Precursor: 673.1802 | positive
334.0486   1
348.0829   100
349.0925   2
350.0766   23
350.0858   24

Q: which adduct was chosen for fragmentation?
[2M+Na]+
Elemental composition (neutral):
C13H16ClN5O3
Instrument:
Bruker timsTOF Pro 2
CE:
20 eV
CCS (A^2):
239.2
